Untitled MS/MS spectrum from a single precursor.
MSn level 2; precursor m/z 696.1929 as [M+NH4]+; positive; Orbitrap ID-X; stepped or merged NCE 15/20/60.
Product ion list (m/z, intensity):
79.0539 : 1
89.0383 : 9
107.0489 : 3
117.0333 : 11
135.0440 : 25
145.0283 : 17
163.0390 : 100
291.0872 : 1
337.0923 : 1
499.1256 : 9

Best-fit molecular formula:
C34H30O15
Name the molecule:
3,4,5-tricaffeoylquinic acid
Structure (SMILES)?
O=C(C=Cc1ccc(O)c(O)c1)OC1CC(O)(C(=O)O)CC(OC(=O)C=Cc2ccc(O)c(O)c2)C1OC(=O)C=Cc1ccc(O)c(O)c1
